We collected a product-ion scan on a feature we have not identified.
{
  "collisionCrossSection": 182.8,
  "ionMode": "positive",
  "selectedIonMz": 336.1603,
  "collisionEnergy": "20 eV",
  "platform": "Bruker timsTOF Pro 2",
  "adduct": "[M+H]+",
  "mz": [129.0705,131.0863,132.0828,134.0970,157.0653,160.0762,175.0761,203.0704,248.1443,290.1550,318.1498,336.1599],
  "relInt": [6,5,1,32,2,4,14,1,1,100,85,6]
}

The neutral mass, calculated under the [M+H]+ assumption, is 336.1603 - 1.0073 = 335.1530 Da.
Formula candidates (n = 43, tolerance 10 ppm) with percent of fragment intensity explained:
C8H20F3N7O4 +0.4 ppm, 97%
C12H23FN5O3P +2.3 ppm, 98%
C21H21NO3 +2.6 ppm, 99%
C11H19F2N7O3 +3.8 ppm, 90%
Candidate C21H21NO3 preferred (+2.6 ppm, RDBE 12); candidates such as C12H23FN5O3P achieve the same coverage only with more heteroatom kinds.
Top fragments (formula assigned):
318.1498 C21H20NO2+, loss of water (H2O)
290.1550 C20H20NO+, loss of formic acid (or H2O + CO) (CH2O2)
175.0761 C11H11O2+, loss of C10H11NO
160.0762 C10H10NO+, loss of C11H12O2
134.0970 C9H12N+, loss of C12H10O3
131.0863 C10H11+, loss of C11H11NO3
129.0705 C10H9+, loss of C11H13NO3
Bond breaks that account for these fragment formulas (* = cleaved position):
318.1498 *C(=O)C1(CC(=O)Nc2ccc3c(c2)CCC3)Cc2ccccc2C1
290.1550 *C1(CC(=O)Nc2ccc3c(c2)CCC3)Cc2ccccc2C1
175.0761 *CC1(C(=O)O)Cc2ccccc2C1
160.0762 *C(=O)Nc1ccc2c(c1)CCC2
Result: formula C21H21NO3, SMILES O=C(CC1(C(=O)O)Cc2ccccc2C1)Nc1ccc2c(c1)CCC2
